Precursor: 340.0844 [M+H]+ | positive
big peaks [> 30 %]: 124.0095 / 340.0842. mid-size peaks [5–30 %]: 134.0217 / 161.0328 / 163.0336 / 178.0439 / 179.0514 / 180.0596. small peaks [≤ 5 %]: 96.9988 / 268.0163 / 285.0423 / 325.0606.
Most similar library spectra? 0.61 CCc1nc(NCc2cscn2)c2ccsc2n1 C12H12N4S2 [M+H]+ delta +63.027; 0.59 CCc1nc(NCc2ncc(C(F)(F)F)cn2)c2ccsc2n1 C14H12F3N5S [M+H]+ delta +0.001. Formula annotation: C14H12F3N5S. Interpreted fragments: 180.0596 C8H10N3S+; 179.0514 C8H9N3S+; 178.0439 C8H8N3S+; 163.0336 C8H7N2S+; 161.0328 C6H4F3N2+. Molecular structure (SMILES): CCc1nc(NCc2cnc(C(F)(F)F)nc2)c2ccsc2n1. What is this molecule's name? 2-ethyl-N-{[2-(trifluoromethyl)pyrimidin-5-yl]methyl}thieno[2,3-d]pyrimidin-4-amine. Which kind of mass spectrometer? Bruker timsTOF Pro 2. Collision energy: 40 eV. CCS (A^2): 179.7.
